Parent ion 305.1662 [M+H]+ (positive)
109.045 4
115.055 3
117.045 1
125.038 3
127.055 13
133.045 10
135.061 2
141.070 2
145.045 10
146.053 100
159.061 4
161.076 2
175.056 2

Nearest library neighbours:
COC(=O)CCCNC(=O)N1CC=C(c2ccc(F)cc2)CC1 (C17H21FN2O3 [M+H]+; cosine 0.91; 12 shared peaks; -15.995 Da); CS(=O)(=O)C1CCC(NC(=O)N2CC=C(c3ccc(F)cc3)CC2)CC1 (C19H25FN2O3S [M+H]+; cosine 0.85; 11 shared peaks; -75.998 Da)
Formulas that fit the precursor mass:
C9H23ClF2N6O (-0.2 ppm), C17H21FN2O2 (+0.7 ppm), C10H18F2N8O (+5.8 ppm), C11H23F3N2O4 (-6.8 ppm); 23 CHNOPSFCl formulas within 10 ppm
Elemental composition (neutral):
C17H21FN2O2
Assign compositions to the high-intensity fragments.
159.061 C11H8F+, 146.053 C10H7F+, 145.045 C10H6F+, 133.045 C9H6F+, 127.055 C10H7+
What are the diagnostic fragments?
109.045 = fluorobenzyl
Detected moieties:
urea, benzene ring, aryl fluoride
Identify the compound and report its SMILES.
O=C(NCC1CCCO1)N1CC=C(c2ccc(F)cc2)CC1
MS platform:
Bruker timsTOF Pro 2
Energy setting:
60 eV
CCS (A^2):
176.4
